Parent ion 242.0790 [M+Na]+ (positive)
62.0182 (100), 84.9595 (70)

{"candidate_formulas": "C12H13NO3 (+1.1 ppm), C10H15F2NS (+2.1 ppm), C9H14FNO4 (-4.1 ppm), C7H14ClN5O (+5.0 ppm)", "formula": "C12H13NO3", "instrument": "Orbitrap ID-X", "collision_energy": "NCE 30"}
